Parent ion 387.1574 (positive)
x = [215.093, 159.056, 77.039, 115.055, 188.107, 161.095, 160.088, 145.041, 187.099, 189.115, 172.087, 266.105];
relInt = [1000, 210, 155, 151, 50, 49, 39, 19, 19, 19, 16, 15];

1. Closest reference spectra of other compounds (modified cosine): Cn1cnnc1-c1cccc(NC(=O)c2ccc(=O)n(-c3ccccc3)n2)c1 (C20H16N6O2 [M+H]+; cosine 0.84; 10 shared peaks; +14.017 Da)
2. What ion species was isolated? [M+H]+
3. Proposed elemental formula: C21H18N6O2
4. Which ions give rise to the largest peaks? 215.093 C11H11N4O+; 160.088 C9H10N3+; 77.039 C6H5+
5. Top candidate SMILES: Cc1nnc(-c2cccc(NC(=O)c3ccc(=O)n(-c4ccccc4)n3)c2)n1C
6. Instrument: Bruker timsTOF Pro 2
7. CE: 60 eV
8. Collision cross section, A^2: 204.1
